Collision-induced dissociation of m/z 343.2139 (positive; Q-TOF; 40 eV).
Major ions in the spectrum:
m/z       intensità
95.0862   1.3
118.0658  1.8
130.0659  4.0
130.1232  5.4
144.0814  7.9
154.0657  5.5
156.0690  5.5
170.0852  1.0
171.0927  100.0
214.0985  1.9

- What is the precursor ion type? [M+H]+
- How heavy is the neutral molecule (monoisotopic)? 342.2056
- Which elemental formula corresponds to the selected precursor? C19H27N4O2+
- List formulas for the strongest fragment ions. 171.0927 C11H11N2+, 156.0690 C10H8N2+, 154.0657 C11H8N+, 130.1232 C7H16NO+
- What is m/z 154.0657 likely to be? C11H8N+
- Lost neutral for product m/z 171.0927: C8H16N2O2
- Write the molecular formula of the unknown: C19H26N4O2
- Double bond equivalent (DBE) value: 9
- Which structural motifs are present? urea, benzene ring, pyrazole
- Putative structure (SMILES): Cc1ccn(-c2ccccc2CNC(=O)NCCC2CCCCO2)n1
